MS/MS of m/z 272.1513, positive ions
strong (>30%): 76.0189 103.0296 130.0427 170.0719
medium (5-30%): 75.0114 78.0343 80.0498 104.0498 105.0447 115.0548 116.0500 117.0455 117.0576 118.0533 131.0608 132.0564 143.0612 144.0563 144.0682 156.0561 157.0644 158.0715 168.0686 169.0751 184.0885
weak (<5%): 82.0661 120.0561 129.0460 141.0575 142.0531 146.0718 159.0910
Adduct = [M+H]+
Formula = C14H17N5O
Fragments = 170.0719 C10H8N3+, 144.0563 C8H6N3+, 132.0564 C7H6N3+, 103.0296 C6H3N2+, 76.0189 C5H2N+
Rdbe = 9
Smiles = N#Cc1ccncc1N1CCCC(N2CCNC2=O)C1
Instrument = Bruker timsTOF Pro 2
Collision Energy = 60 eV
Ccs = 160.6
